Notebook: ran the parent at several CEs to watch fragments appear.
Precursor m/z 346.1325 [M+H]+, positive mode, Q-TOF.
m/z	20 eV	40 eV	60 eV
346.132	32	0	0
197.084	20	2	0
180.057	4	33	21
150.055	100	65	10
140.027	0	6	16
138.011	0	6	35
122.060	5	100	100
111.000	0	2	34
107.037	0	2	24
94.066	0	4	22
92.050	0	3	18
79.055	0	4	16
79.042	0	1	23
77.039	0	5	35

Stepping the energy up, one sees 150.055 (C8H8NO2+) lose its lead to 122.060 (C7H8NO+).
Question: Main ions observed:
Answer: 197.084 C10H14ClN2+, 180.057 C10H11ClN+, 150.055 C8H8NO2+, 140.027 C7H7ClN+, 138.011 C7H5ClN+, 122.060 C7H8NO+, 111.000 C6H4Cl+, 94.066 C6H8N+
Question: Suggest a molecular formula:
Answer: C18H20ClN3O2
Question: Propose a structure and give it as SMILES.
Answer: C1CN(c2ccc(Cl)cc2)CC1NC(=O)Cc1cccc(OC)n1
Question: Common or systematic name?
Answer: N-[1-(4-chlorophenyl)pyrrolidin-3-yl]-2-(6-methoxypyridin-2-yl)acetamide
